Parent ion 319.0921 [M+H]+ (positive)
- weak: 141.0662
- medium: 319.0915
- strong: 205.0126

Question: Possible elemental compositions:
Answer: C14H20FO3PS (-2.1 ppm), C14H9F3N6 (+2.3 ppm), C16H15FN2O2S (+3.1 ppm), C13H19ClF4S (+5.1 ppm); 74 CHNOPSFCl formulas within 10 ppm
Question: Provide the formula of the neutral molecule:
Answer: C16H15FN2O2S
Question: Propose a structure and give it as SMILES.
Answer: NC(=O)C1CCN(C(=O)c2sccc2-c2ccc(F)cc2)C1
Question: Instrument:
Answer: Bruker timsTOF Pro 2
Question: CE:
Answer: 20 eV
